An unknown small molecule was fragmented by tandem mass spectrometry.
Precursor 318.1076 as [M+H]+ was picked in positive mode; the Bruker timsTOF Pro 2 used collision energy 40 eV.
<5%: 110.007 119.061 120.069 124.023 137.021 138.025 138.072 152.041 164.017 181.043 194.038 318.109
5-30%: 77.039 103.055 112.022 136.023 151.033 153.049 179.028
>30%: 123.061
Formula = C16H16FN3OS
Smiles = Cc1ccc(CNC(=O)c2cc3c(C)nn(C)c3s2)cc1F
